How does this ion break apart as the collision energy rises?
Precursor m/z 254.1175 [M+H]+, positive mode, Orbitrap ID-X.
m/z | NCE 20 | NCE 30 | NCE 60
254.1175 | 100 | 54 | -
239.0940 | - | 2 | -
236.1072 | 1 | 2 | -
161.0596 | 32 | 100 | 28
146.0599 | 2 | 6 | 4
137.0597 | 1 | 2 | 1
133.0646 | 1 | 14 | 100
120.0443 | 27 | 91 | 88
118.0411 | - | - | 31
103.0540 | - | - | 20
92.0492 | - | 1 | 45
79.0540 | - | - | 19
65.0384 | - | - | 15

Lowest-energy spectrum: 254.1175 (C16H16NO2+) on top. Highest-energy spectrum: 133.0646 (C9H9O+) on top.
- Write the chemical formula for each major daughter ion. 161.0596 C10H9O2+; 133.0646 C9H9O+; 120.0443 C7H6NO+; 118.0411 C8H6O+; 103.0540 C8H7+; 92.0492 C6H6N+; 79.0540 C6H7+; 65.0384 C5H5+
- Top-ranked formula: C16H15NO2
- Molecular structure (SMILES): COc1ccc(C=CC(=O)c2ccc(N)cc2)cc1
- Identify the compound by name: (2E)-1-(4-aminophenyl)-3-(4-methoxyphenyl)prop-2-en-1-one
